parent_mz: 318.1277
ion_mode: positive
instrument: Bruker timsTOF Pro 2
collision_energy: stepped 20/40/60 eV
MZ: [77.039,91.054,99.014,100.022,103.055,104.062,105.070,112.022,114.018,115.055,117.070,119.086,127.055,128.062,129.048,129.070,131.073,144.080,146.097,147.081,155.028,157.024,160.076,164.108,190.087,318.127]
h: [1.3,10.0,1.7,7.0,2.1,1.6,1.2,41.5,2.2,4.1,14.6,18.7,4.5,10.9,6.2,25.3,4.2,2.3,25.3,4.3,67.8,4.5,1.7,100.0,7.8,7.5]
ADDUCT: [M+H]+
CANDIDATE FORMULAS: C14H13F2N7 (+1.2 ppm), C16H19N3O2S (+2.0 ppm), C13H23ClF3NS (+3.9 ppm), C8H24ClN7S2 (-6.0 ppm), C8H18ClF2N7O2 (+8.1 ppm); 48 CHNOPSFCl formulas within 10 ppm
FORMULA: C16H19N3O2S
FRAGMENTS: 164.108 C10H14NO+, 155.028 C6H7N2OS+, 146.097 C10H12N+, 129.070 C10H9+, 112.022 C5H6NS+
DIAGNOSTIC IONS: 91.054 = benzyl/tropylium
SMILES: O=C(NCCc1nccs1)N1CCc2ccccc2C1CO
